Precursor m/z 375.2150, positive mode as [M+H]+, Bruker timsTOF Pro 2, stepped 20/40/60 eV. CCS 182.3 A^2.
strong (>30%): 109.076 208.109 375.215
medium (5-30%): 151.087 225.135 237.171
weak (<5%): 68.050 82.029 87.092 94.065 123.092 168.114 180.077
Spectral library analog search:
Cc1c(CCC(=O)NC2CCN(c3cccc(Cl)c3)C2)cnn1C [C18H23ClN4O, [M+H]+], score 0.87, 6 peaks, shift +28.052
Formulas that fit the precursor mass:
C18H26N6O3 (+2.9 ppm), C13H26F4N6O2 (+6.4 ppm), C11H31N6O6P (+9.2 ppm); 57 CHNOPSFCl formulas within 10 ppm
Predicted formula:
C18H26N6O3
Formula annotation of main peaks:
208.109 C10H14N3O2+; 151.087 C8H11N2O+; 109.076 C6H9N2+
Structure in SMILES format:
Cc1nn(C)cc1CCC(=O)NC1CCN(c2cc(=O)n(C)c(=O)n2C)C1
